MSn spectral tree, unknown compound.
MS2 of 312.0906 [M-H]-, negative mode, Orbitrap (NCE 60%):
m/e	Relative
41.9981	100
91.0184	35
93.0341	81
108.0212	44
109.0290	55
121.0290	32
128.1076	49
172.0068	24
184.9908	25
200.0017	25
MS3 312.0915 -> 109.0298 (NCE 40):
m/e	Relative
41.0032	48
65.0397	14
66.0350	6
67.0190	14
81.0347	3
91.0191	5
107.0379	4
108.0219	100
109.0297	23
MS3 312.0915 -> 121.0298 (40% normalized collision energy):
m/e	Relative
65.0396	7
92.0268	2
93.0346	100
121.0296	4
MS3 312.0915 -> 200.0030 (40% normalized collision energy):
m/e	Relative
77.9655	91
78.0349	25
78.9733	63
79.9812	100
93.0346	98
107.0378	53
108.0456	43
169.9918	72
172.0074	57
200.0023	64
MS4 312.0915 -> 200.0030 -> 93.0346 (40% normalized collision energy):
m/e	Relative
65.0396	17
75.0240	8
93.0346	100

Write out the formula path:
C14H18NO5S- -(C8H13NO3S)-> C6H5O2-
C14H18NO5S- -(C7H13NO3S)-> C7H5O2-
C14H18NO5S- -(C7H12O)-> C7H6NO4S- -(CHNO3S)-> C6H5O-
{"formula": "C14H19NO5S", "smiles": "CC(C)C(C)CC(=O)NS(=O)(=O)c1ccc2c(c1)OCO2"}
